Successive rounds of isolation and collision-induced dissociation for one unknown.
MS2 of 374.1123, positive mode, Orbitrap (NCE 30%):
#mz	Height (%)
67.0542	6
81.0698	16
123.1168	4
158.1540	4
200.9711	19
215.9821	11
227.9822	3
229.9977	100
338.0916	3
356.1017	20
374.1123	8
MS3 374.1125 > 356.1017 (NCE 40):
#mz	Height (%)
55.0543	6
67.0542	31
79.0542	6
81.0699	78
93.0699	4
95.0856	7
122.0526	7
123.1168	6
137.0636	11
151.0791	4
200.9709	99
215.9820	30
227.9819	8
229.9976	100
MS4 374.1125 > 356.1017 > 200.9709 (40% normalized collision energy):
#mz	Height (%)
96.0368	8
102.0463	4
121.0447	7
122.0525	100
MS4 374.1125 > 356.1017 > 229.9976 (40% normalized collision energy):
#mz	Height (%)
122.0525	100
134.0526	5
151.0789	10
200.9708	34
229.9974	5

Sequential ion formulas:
C17H26BrFNO2+ -(H2O)-> C17H24BrFNO+ -(C9H17NO)-> C8H7BrF+
C17H26BrFNO2+ -(H2O)-> C17H24BrFNO+ -(C8H14O)-> C9H10BrFN+
- Precursor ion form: [M+H]+
- What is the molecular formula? C17H25BrFNO2
- Proposed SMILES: OCC(CNCC(O)c1ccc(F)c(Br)c1)CC1CCCC1
